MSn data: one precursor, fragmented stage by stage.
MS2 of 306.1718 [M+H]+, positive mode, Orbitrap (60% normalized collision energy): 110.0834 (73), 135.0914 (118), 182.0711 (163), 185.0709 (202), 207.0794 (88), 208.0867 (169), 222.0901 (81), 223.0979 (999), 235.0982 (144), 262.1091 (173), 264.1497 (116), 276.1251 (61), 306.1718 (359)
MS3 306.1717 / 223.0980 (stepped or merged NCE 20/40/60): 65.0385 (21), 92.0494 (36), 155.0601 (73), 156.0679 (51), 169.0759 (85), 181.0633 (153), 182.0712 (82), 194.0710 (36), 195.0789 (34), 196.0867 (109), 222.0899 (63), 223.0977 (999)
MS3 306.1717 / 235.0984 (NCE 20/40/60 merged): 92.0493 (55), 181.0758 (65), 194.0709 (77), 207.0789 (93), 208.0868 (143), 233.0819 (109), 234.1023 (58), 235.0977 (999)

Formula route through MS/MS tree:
C18H20N5+, minus C4H9N gives C14H11N4+
Question: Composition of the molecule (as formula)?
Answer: C18H19N5
Question: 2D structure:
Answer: C(C)N(C=Nc1cc(C)c(C#N)c2nc3ccccc3n12)CC
